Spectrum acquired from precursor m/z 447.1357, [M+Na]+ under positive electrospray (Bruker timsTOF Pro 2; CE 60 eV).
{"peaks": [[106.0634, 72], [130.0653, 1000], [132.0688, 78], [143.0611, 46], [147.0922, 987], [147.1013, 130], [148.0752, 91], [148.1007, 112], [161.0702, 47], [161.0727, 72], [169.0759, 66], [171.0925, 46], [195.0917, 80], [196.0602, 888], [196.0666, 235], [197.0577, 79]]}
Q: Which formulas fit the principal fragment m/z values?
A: 196.0666 C9H12N2OS+; 147.0922 C9H11N2+; 130.0653 C9H8N+
Q: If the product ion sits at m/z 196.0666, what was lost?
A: C14H12NaO3
Q: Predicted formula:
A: C23H24N2O4S
Q: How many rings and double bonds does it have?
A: 13
Q: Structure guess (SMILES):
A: CCOc1ccc(S(=O)(=O)N2CCCc3cccc(NC(C)=O)c32)c2ccccc12
